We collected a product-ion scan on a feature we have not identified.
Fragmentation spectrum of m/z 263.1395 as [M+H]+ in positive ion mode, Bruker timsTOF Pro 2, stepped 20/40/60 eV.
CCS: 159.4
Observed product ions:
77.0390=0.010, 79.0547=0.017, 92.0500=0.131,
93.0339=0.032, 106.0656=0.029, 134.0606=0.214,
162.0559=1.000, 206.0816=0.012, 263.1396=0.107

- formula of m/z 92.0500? C6H6N+
- what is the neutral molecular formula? C14H18N2O3
- Equivalents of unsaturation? 7
- Functional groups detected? amide, benzene ring, morpholine
- Enter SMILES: CC(=O)Nc1cccc(C(=O)N2CCOC(C)C2)c1
- Name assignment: N-[3-(2-methylmorpholine-4-carbonyl)phenyl]acetamide
